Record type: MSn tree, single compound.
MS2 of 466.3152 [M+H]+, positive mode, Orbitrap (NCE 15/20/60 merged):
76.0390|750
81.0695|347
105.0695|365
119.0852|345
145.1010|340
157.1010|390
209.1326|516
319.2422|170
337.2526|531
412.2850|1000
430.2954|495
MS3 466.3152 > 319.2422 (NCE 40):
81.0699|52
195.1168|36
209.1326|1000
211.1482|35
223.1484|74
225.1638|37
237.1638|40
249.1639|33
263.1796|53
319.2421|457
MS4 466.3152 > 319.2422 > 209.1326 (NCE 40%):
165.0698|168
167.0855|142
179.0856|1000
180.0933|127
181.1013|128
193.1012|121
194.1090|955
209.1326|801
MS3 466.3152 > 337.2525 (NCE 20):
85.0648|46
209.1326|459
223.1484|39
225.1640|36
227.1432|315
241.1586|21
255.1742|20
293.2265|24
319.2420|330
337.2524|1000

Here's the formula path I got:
C26H44NO6+ -(C2H11NO5)-> C24H33O+
formula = C26H43NO6
class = Steroids and steroid derivatives / Bile acids, alcohols and derivatives
np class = Terpenoids / Steroids / Cholane steroids
name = Glycocholic acid
smiles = C(CC(=O)NCC(=O)O)C(C)C1CCC2C3C(O)CC4CC(O)CCC4(C)C3CC(O)C12C
main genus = Homo
